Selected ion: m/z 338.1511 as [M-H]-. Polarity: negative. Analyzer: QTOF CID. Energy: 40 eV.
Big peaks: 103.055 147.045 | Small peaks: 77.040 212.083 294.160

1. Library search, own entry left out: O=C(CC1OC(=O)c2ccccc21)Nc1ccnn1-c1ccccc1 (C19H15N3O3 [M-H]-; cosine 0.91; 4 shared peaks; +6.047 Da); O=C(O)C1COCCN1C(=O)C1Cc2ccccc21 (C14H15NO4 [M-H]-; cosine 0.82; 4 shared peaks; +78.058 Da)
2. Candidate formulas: C19H21N3O3 (+0.3 ppm), C11H22F5N3O3 (+0.7 ppm), C17H26NO4P (-4.6 ppm), C10H26N7O2PS (-6.6 ppm); 45 CHNOPSFCl formulas within 10 ppm
3. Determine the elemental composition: C19H21N3O3
4. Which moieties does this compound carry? lactone; amide; benzene ring; pyrazole
5. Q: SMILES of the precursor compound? O=C(CC1OC(=O)c2ccccc21)Nc1ccnn1C1CCCCC1
